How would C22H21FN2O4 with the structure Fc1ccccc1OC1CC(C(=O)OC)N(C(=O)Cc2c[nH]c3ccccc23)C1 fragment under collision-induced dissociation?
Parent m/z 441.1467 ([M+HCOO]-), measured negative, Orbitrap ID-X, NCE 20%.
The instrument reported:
tall [above 30% of base peak] | 111.0242 [C9H3-]; 395.1398 [C22H20FN2O4-]
medium [5-30%] | 44.9976 [CHO2-]; 363.1136 [C21H16FN2O3-]
short [below 5%] | 251.0809; 343.1070
